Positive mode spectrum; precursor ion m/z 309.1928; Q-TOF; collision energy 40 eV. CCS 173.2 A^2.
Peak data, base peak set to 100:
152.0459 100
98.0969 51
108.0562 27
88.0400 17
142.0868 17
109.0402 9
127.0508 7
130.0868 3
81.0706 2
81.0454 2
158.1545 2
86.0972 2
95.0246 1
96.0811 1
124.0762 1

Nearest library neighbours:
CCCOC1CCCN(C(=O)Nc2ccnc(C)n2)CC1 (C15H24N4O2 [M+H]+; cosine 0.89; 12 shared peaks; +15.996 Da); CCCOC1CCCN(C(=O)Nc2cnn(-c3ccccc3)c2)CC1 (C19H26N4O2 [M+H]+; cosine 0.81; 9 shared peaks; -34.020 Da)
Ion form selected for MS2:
[M+H]+
Anyone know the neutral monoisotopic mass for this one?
308.1848
Give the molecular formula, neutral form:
C15H24N4O3
What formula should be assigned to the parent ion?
C15H25N4O3+
Assign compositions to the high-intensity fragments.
152.0459 C6H6N3O2+, 142.0868 C7H12NO2+, 109.0402 C5H5N2O+, 108.0562 C5H6N3+, 98.0969 C6H12N+
Which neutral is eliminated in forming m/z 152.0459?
C9H19NO
SMILES:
C(=O)(Nc1ccnc(OC)n1)N1CCCC(OCCC)CC1
